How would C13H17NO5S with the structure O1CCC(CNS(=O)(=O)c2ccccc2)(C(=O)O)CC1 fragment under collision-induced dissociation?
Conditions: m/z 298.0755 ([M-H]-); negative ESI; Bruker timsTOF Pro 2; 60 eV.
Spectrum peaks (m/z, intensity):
over 30% | 78.973 [HNO2S-],92.050 [C6H6N-],156.012 [C6H6NO2S-]
5 to 30% | 79.980 [H2NO2S-]
up to 5% | 77.965 [NO2S-],93.034 [C6H5O-]
